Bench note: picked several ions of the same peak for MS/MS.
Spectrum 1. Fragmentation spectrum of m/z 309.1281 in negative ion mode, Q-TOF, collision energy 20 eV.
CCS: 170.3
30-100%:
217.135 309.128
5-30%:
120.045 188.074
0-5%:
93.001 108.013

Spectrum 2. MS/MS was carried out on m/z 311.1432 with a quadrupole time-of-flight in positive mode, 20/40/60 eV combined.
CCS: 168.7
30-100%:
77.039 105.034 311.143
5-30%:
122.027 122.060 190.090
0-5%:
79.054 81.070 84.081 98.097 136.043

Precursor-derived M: 310.1354 from 309.1281 as [M-H]-, 310.1359 from 311.1432 as [M+H]+.
Q: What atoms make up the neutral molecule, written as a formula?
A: C15H22N2O3S
Q: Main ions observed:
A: from the [M+H]+ precursor, 190.090 C8H16NO2S+; 122.060 C7H8NO+; 122.027 C3H8NO2S+; 105.034 C7H5O+; 77.039 C6H5+
Q: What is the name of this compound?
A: N-{[1-(ethanesulfonyl)piperidin-2-yl]methyl}benzamide
Q: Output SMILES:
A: CCS(=O)(=O)N1CCCCC1CNC(=O)c1ccccc1
